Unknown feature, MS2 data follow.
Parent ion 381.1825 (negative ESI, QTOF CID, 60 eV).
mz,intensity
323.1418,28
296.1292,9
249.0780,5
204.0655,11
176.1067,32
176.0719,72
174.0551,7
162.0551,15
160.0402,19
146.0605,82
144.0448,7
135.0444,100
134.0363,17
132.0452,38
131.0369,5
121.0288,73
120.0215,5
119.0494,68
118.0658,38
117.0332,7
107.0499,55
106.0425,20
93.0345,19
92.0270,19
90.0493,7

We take [M-H]-, so the intact neutral weighs 381.1825 + 1.0073 = 382.1898 Da.
With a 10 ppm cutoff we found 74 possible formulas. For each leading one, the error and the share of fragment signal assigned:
C15H26N8O2S -0.4 ppm, 99%
C22H26N2O4 +1.4 ppm, 99%
C19H27FN2O5 -1.6 ppm, 100%
C17H27ClN6O2 +3.6 ppm, 98%
C15H23FN8O3 +5.4 ppm, 100%
Coverage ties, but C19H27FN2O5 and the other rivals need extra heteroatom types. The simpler C22H26N2O4 is right (+1.4 ppm; RDBE 11).
Fragment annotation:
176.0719 C10H10NO2-, loss of C12H15NO2
146.0605 C9H8NO-, loss of C13H17NO3
135.0444 C8H7O2-, loss of C14H18N2O2
132.0452 C8H6NO-, loss of C14H19NO3
121.0288 C7H5O2-, loss of C15H20N2O2
119.0494 C8H7O-, loss of C14H18N2O3
107.0499 C7H7O-, loss of C15H18N2O3
Match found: C22H26N2O4 / O=C(c1cccc(CN2CCOCC2)c1)N1CCOC(c2cccc(O)c2)C1
